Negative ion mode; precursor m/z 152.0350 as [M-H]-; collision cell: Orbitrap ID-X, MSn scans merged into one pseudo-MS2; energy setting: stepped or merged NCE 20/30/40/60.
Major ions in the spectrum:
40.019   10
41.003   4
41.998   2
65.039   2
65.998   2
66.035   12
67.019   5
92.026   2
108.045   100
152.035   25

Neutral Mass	153.0426
Precursor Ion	C7H6NO3-
Formula	C7H7NO3
Class	Benzene and substituted derivatives / Benzoic acids and derivatives
Name	4-Aminosalicylic acid
Smiles	Nc1ccc(C(=O)O)c(O)c1
